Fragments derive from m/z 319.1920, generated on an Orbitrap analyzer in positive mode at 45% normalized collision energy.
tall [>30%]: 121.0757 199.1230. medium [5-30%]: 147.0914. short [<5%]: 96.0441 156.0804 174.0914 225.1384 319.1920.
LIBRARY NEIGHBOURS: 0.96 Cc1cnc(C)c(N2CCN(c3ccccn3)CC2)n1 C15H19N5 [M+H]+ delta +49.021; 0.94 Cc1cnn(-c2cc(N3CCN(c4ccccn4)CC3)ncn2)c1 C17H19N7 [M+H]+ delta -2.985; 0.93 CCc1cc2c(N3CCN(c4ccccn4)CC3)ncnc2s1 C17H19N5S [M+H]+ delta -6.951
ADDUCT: [M+H]+
FORMULA: C20H22N4
PRECURSOR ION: C20H23N4+
FRAGMENTS: 199.1230 C13H15N2+; 147.0914 C9H11N2+; 121.0757 C7H9N2+
RDBE: 12
SMILES: c1c(C)ccc2cc(C)c(N3CCN(c4ccccn4)CC3)nc12
